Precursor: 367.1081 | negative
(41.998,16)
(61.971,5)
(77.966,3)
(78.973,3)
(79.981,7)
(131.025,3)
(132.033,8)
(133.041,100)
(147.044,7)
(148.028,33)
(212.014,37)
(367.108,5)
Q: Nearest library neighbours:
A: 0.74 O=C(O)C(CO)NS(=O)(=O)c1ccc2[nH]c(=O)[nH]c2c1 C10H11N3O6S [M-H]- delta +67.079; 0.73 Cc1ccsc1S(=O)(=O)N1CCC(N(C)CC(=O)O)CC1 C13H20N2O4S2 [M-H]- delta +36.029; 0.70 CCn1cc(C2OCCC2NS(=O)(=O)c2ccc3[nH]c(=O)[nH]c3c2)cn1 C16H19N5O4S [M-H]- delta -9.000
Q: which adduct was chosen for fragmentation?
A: [M-H]-
Q: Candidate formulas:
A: C15H20N4O5S (-0.2 ppm), C20H20ClF3O (-0.3 ppm), C9H19F3N4O8 (-0.3 ppm), C16H26Cl2O5 (-1.0 ppm), C11H24F3N2O4PS (+2.0 ppm); 59 CHNOPSFCl formulas within 5 ppm
Q: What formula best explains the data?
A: C15H20N4O5S
Q: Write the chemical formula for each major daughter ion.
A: 212.014 C7H6N3O3S-, 133.041 C7H5N2O-, 132.033 C7H4N2O-, 79.981 H2NO2S-, 78.973 HNO2S-, 77.966 NO2S-, 61.971 NOS-, 41.998 CNO-
Q: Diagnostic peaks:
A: 41.998 = cyanate
Q: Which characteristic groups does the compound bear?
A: amide; sulfonamide; benzene ring
Q: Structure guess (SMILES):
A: c1c(S(=O)(=O)NC(C)C(=O)NC(C)(C)C)ccc2[nH]c(=O)c(=O)[nH]c12
Q: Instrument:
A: Orbitrap ID-X, MSn scans merged into one pseudo-MS2
Q: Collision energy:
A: merged NCE 20/40/45/60
